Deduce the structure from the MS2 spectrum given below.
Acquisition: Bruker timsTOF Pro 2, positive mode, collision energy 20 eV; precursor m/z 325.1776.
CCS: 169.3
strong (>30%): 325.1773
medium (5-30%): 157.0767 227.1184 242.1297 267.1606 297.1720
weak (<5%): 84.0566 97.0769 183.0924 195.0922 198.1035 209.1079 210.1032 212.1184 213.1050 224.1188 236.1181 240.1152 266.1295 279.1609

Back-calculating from [M+H]+, 325.1776 - 1.0073 yields a neutral mass of 324.1703 Da.
We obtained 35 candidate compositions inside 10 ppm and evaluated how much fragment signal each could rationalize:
C9H22ClFN10 +0.5 ppm, 57%
C17H20N6O +1.4 ppm, 94%
C9H24N8O3S +3.4 ppm, 81%
Taking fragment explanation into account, C17H20N6O ranks highest (+1.4 ppm; RDBE 11).
Fragment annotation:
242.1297 C14H16N3O+, loss of C3H5N3
227.1184 C14H15N2O+, loss of C3H6N4
224.1188 C14H14N3+, loss of C3H7N3O
210.1032 C13H12N3+, loss of C4H9N3O
157.0767 C10H9N2+, loss of C7H12N4O
For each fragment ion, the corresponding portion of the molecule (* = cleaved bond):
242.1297 *CNC1CCOC1c1ccnn1-c1ccccc1
157.0767 *C(*)c1ccnn1-c1ccccc1
Final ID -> Cn1nncc1CNC1CCOC1c1ccnn1-c1ccccc1 | C17H20N6O
